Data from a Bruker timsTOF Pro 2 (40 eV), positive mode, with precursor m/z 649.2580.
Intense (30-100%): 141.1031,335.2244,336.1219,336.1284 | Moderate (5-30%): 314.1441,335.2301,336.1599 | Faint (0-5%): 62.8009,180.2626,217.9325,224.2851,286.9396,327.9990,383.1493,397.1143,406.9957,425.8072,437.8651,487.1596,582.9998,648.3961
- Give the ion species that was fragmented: [2M+Na]+
- Suggest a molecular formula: C16H16FN5O
- Structure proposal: Cc1nnc2ccc(N3CC(O)CC3c3cccc(F)c3)nn12
